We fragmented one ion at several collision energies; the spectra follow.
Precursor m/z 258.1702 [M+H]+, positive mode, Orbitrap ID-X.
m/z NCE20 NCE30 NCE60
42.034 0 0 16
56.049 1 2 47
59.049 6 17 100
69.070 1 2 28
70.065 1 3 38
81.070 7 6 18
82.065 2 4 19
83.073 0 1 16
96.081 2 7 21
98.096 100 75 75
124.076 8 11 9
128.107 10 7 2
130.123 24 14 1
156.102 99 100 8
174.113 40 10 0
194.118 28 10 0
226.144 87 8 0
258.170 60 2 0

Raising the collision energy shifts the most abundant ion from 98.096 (C6H12N+) to 59.049 (C3H7O+).
- Give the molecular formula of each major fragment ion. 226.144 C12H20NO3+; 194.118 C11H16NO2+; 174.113 C8H16NO3+; 156.102 C8H14NO2+; 130.123 C7H16NO+; 128.107 C7H14NO+; 124.076 C7H10NO+; 98.096 C6H12N+
- Which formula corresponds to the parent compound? C13H23NO4
- Assigned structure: CCC(C(=O)OC)C(=O)N1CCC(C)C(OC)C1
